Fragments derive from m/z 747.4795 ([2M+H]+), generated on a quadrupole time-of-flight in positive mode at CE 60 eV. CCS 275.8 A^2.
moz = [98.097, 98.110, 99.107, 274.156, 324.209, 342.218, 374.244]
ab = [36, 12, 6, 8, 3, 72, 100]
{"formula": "C21H31N3O3", "fragments": "374.244 C21H32N3O3+; 342.218 C20H28N3O2+; 324.209 C20H26N3O+; 274.156 C15H20N3O2+; 98.097 C6H12N+", "rdbe": "8", "smiles": "COC1(CC(=O)Nc2ccc(C)c(NC(=O)CN3CCCCC3)c2)CCC1"}
